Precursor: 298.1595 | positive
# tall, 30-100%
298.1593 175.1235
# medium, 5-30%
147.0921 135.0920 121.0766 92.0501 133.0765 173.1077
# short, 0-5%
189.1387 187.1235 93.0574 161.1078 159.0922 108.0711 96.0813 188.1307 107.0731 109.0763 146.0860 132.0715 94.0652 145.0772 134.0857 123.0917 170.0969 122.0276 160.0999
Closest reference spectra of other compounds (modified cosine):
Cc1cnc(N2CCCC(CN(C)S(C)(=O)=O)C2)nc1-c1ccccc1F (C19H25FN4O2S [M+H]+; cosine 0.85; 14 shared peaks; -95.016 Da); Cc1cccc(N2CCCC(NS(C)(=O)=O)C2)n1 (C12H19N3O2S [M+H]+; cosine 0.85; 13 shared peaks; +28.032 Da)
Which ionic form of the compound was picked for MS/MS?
[M+H]+
Formulas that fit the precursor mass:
C14H23N3O2S (+3.8 ppm), C12H25FNO4P (+5.7 ppm), C19H23NS (-9.7 ppm); 23 CHNOPSFCl formulas within 10 ppm
Elemental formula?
C14H23N3O2S
Tentative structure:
Cc1ccnc(N2CCCC(CN(C)S(C)(=O)=O)C2)c1
MS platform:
Bruker timsTOF Pro 2
Collision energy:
stepped 20/40/60 eV
CCS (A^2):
166.2
